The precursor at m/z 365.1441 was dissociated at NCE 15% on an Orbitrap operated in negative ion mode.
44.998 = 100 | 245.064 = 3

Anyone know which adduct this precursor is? [M+HCOO]-
Monoisotopic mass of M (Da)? 320.1460
What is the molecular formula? C13H19F3N4O2
2D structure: CC(C)(C)OC(=O)NCc1nnc2n1CC(C(F)(F)F)CC2
